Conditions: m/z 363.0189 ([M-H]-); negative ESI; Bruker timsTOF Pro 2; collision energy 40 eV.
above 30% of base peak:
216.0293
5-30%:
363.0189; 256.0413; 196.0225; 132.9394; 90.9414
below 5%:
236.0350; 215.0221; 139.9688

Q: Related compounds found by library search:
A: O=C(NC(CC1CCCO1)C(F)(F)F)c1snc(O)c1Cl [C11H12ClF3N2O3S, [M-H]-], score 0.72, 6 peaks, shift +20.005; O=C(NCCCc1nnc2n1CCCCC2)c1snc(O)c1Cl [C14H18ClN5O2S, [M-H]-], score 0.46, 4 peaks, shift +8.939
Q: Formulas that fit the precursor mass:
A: C14H12ClF3N2O2S (+0.5 ppm), C13H12F3N2O3PS (+0.9 ppm), C9H16Cl2FN4O4P (-2.3 ppm), C12H8F4N4O3S (+2.3 ppm), C16H13Cl2F3O2 (+4.7 ppm); 171 CHNOPSFCl formulas within 10 ppm
Q: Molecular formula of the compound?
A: C14H12ClF3N2O2S
Q: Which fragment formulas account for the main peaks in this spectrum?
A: 139.9688 C4N2O2S-; 132.9394 C3ClNOS-
Q: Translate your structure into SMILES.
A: C(CCNC(=O)c1snc(O)c1Cl)(c1ccccc1)C(F)(F)F
Q: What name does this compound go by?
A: 4-chloro-3-hydroxy-N-(4,4,4-trifluoro-3-phenylbutyl)-1,2-thiazole-5-carboxamide
